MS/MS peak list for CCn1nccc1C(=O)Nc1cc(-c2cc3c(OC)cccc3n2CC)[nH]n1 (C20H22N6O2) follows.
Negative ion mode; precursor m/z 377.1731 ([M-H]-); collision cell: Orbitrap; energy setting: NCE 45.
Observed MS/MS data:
266.0789 999 C14H10N4O2-
281.1024 445 C15H13N4O2-
238.0479 165
362.1474 158 C19H18N6O2-
253.0712 78 C13H9N4O2-
334.1162 44 C17H14N6O2-
251.0556 42 C13H7N4O2-
67.0294 27 C3H3N2-
